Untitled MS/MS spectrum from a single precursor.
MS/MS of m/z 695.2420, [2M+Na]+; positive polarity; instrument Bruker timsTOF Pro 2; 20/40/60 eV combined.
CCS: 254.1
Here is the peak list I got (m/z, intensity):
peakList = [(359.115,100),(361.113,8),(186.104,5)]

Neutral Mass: 336.1256
Fragments: 359.115 C15H20N4NaO3S+
Formula: C15H20N4O3S
Groups: nitrile; sulfonamide; pyridine; piperidine; morpholine
Smiles: N#Cc1cccnc1N1CCCC(S(=O)(=O)N2CCOCC2)C1
